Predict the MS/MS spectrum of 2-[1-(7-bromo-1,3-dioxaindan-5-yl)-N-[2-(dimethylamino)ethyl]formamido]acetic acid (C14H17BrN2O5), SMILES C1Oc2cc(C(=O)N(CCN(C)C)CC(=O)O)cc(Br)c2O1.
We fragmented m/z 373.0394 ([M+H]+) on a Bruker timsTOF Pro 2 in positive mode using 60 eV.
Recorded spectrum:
116.9341|4
142.9497|46 <C5H4Br+>
168.9289|2 <C6H2BrO+>
198.9395|68 <C7H4BrO2+>
226.9344|100 <C8H4BrO3+>
238.9583|3
281.9766|6 <C11H9BrNO3+>
327.9828|4 <C12H11BrNO5+>
